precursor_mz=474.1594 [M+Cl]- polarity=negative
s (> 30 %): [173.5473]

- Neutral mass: 439.1896
- What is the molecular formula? C27H25N3O3
- formula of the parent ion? C27H25ClN3O3-
- MS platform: Orbitrap ID-X
- Energy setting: stepped or merged NCE 15/20/60
